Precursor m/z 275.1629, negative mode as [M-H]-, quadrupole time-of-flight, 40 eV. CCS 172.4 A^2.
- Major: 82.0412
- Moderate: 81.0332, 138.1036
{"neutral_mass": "276.1699", "candidate_formulas": "C13H20N6O (+1.1 ppm), C10H21FN6O2 (-3.0 ppm), C11H25N4O2P (-4.8 ppm), C15H26F2S (-7.8 ppm); 12 CHNOPSFCl formulas within 10 ppm", "formula": "C13H20N6O", "fragments": "138.1036 C7H12N3-, 82.0412 C3H4N3-", "smiles": "CCn1cc(NC(=O)Nc2ccnn2CC(C)C)cn1", "name": "3-(1-ethyl-1H-pyrazol-4-yl)-1-[1-(2-methylpropyl)-1H-pyrazol-5-yl]urea"}
